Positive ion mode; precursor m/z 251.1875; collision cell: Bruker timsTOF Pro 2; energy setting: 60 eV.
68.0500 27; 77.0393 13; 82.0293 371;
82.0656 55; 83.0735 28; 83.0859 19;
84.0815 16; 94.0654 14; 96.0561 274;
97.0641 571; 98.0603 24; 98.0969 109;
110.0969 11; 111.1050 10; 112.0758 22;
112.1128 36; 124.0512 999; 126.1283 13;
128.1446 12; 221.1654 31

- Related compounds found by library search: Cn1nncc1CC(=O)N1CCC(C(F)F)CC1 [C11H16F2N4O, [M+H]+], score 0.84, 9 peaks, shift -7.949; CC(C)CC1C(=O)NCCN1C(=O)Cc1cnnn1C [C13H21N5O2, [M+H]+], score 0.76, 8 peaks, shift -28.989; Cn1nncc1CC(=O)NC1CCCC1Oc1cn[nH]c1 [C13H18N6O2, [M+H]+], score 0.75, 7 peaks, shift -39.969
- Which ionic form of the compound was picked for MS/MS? [M+H]+
- Which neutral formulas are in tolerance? C11H27N2O2P (-3.2 ppm), C13H22N4O (+3.4 ppm), C12H27ClN2O (-3.9 ppm), C12H26O5 (+8.8 ppm); 5 CHNOPSFCl formulas within 10 ppm
- So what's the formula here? C13H22N4O
- Structure, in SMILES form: CC1CCN(C(=O)Cc2cnnn2C)CC1(C)C
